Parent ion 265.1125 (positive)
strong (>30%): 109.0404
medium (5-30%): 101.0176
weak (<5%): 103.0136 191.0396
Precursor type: [M+H]+
Monoisotopic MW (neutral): 264.1045
Which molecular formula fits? C12H16N4OS
Major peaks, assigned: 191.0396 C8H7N4S+, 109.0404 C5H5N2O+, 101.0176 C3H5N2S+
Calc. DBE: 7
So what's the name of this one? 1-tert-butyl-5-methyl-N-(1,3-thiazol-2-yl)-1H-pyrazole-3-carboxamide
Propose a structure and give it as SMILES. c1(C(=O)Nc2nccs2)cc(C)n(C(C)(C)C)n1
Which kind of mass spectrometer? Bruker timsTOF Pro 2
Which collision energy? 40 eV
Collision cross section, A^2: 161.4
